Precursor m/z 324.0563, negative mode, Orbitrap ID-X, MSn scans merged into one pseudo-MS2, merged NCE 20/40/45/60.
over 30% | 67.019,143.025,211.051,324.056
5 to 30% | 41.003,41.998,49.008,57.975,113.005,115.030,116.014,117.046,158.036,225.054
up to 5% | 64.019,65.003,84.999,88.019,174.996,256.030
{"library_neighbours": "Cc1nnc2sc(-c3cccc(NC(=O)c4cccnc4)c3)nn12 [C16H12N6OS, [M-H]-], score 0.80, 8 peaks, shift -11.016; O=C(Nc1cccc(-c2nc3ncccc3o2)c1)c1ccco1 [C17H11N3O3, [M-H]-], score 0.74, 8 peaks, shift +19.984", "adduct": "[M-H]-", "formula": "C15H11N5O2S", "fragments": "116.014 C7H2NO-; 67.019 C4H3O-; 64.019 C4H2N-; 49.008 C4H-; 41.998 CNO-", "smiles": "N(C(=O)c1ccco1)c1ccc(-c2nn3c(C)nnc3s2)cc1", "name": "N-[4-(3-methyl[1,2,4]triazolo[3,4-b][1,3,4]thiadiazol-6-yl)phenyl]-2-furamide"}
